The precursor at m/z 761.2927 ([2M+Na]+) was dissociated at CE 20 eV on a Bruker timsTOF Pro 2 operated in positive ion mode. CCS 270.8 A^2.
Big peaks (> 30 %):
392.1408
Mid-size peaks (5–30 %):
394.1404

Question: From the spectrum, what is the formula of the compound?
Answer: C20H23N3O2S
Question: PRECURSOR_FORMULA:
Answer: C40H46N6NaO4S2+
